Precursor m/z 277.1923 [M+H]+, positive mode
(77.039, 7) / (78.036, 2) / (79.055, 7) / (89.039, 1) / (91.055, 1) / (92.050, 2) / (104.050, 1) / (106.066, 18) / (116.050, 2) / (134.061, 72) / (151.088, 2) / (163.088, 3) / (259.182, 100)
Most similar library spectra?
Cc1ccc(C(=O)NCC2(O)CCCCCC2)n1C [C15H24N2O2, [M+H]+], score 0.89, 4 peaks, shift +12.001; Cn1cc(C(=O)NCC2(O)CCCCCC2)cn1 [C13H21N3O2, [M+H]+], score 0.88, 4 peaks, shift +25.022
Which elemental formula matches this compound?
C16H24N2O2
Can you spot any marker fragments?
77.039 = phenyl
Resolved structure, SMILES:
NC(=O)c1cccc(CNCC2(O)CCCCCC2)c1
Instrument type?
Bruker timsTOF Pro 2
Which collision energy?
stepped 20/40/60 eV
Collision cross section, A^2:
172.4
